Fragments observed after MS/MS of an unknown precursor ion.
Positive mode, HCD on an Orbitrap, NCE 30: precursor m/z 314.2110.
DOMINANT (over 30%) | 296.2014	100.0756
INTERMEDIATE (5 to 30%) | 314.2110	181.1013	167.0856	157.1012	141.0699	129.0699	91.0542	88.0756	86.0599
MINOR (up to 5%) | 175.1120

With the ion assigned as [M+H]+, the free molecule has mass 314.2110 - 1.0073 = 313.2037.
Of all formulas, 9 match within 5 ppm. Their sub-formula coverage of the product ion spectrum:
C10H25F2N7O2 -0.2 ppm, 89%
C20H27NO2 -1.5 ppm, 100%
C11H29FN5O2P -1.8 ppm, 86%
C13H24FN7O +3.5 ppm, 42%
The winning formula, C20H27NO2, shows a -1.5 ppm deviation and RDBE 8.
Major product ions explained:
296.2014 C20H26NO+, loss of water (H2O)
181.1013 C14H13+, loss of C6H15NO2
167.0856 C13H11+, loss of C7H17NO2
157.1012 C12H13+, loss of C8H15NO2
141.0699 C11H9+, loss of C9H19NO2
129.0699 C10H9+, loss of C10H19NO2
100.0756 C5H10NO+, loss of C15H18O; methylene-morpholinium
91.0542 C7H7+, loss of C13H21NO2
86.0599 C4H8NO+, loss of C16H20O
We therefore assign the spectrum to OC(CC#CCN1CCOCC1)(c1ccccc1)C1CCCC1, a compound of formula C20H27NO2.
